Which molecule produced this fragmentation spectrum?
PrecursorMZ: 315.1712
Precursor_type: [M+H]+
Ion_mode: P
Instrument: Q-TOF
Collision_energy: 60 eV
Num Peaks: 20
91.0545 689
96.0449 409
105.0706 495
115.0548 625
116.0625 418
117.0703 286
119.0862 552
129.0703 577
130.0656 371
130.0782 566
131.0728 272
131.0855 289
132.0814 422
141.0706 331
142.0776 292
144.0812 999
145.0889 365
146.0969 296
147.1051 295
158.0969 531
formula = C18H22N2O3
smiles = Cc1ccc(C2CN(C(=O)Cc3cc(C)on3)CCO2)c(C)c1
